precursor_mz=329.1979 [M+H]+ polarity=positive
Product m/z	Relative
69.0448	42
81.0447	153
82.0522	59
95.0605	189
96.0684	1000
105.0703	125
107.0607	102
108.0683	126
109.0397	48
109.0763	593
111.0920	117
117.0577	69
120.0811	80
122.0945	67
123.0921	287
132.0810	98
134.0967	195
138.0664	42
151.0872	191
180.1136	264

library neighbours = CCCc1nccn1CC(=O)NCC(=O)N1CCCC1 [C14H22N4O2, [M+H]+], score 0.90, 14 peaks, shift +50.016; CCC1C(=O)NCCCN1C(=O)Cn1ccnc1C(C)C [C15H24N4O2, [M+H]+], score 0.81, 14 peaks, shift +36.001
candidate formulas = C18H24N4O2 (+2.1 ppm), C14H29FO7 (+2.7 ppm), C14H30ClFN2O3 (-6.9 ppm), C11H29FN6S2 (+8.3 ppm), C15H25F5N2 (-9.6 ppm); 29 CHNOPSFCl formulas within 10 ppm
formula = C18H24N4O2
smiles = Cc1cccc(C)c1NC(=O)CNC(=O)Cn1ccnc1C(C)C
instrument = Bruker timsTOF Pro 2
collision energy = 60 eV
ccs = 183.8
